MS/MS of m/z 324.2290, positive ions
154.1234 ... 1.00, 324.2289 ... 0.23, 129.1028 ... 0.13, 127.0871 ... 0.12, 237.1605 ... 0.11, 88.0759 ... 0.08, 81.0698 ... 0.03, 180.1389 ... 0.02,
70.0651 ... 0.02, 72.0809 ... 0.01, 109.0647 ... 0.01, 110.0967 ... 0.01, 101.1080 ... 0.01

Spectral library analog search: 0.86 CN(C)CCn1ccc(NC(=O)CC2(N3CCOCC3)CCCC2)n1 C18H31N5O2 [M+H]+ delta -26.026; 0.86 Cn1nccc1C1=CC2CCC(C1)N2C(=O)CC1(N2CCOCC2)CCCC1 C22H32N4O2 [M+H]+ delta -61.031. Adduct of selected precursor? [M+H]+. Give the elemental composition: C17H29N3O3. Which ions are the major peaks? 154.1234 C9H16NO+, 129.1028 C6H13N2O+, 127.0871 C6H11N2O+. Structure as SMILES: C(=O)(CC1(N2CCOCC2)CCCC1)N1CC(=O)N(C)C(C)C1. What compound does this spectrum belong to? 1,6-dimethyl-4-{2-[1-(morpholin-4-yl)cyclopentyl]acetyl}piperazin-2-one. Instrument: Bruker timsTOF Pro 2. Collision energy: 20/40/60 eV combined. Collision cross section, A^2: 180.1.
